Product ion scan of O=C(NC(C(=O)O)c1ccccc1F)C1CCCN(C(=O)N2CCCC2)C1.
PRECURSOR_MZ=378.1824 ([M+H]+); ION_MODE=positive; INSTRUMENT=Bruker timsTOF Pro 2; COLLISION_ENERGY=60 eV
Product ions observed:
67.055 8
70.066 4
77.039 6
82.065 4
84.082 47
94.066 18
97.045 35
98.061 100
102.034 4
109.045 30
110.061 8
112.077 10
122.041 6
124.057 59
125.040 34
128.071 4
136.057 19
150.036 85
153.035 7
218.098 7
Collision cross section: 191.2
